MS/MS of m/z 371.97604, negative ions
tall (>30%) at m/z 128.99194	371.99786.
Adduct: [M+Cl]-
Formula: C13H12BrN3O3
Instrument: Orbitrap ID-X
Collision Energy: merged NCE 20/45/60
